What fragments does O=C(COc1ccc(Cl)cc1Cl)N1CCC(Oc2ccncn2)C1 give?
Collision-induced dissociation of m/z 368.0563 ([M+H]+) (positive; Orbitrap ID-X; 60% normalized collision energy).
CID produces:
42.0337, 22 | 54.0336, 27 | 55.0414, 149 | 62.9630, 26 | 68.0491, 78 | 69.0570, 309 | 70.0285, 237 | 70.0648, 999 | 82.0648, 82 | 83.0726, 797 | 97.0394, 953 | 111.0676, 196 | 112.0072, 34 | 129.0100, 145 | 139.0057, 217 | 146.9762, 279 | 172.9669, 99 | 174.9714, 387
